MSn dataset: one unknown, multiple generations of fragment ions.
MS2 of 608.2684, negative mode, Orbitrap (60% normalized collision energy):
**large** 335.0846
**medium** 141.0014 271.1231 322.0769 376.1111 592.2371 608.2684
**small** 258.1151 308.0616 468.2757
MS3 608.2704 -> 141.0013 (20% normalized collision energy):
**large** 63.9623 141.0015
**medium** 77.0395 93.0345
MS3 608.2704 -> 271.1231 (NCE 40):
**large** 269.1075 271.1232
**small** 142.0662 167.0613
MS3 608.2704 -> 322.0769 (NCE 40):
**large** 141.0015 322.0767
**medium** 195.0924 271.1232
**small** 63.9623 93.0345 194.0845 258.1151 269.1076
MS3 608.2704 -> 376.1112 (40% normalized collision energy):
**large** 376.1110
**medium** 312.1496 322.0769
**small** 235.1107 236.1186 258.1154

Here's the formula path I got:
C35H38N5O3S- -(C29H33N5O)-> C6H5O2S-
adduct	[M-H]-
formula	C35H39N5O3S
smiles	CCn1c(CCCc2ccc(-c3ccc(NS(=O)(=O)c4ccccc4)cn3)cc2)nn(Cc2ccc(C(C)(C)C)cc2)c1=O
